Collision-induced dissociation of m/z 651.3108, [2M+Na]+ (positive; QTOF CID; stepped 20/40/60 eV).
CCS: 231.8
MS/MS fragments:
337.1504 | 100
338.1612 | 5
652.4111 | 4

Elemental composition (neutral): C16H21F3N2O.
